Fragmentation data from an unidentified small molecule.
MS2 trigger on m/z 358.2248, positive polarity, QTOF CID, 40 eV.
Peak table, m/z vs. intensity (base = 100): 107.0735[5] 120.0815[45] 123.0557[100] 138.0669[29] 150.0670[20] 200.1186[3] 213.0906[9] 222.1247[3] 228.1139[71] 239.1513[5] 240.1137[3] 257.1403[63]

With [M+H]+ as the ion type, we get M = 358.2248 - 1.0073 = 357.2175.
29 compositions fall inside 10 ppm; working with C19H27N5O2 (+2.9 ppm; RDBE 9).
Breaking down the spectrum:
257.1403 C14H17N4O+, loss of C5H11NO
228.1139 C13H14N3O+, loss of C6H14N2O
138.0669 C6H8N3O+, loss of C13H20N2O
123.0557 C6H7N2O+, loss of C13H21N3O
120.0815 C8H10N+, loss of C11H18N4O2
The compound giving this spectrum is 4-[(3-methoxypyrrolidin-1-yl)methyl]-1-methyl-N-[2-(3-methylpyridin-4-yl)ethyl]-1H-pyrazole-3-carboxamide, C19H27N5O2, SMILES COC1CCN(Cc2cn(C)nc2C(=O)NCCc2ccncc2C)C1.
